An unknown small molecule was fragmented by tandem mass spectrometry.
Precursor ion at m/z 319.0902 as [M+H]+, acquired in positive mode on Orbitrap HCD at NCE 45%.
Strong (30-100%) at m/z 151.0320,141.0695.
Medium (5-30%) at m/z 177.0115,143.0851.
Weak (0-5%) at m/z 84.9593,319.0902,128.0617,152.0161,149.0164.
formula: C19H14N2OS
smiles: O=C(Cc1cccc2ccccc12)Nc1ccc2scnc2c1
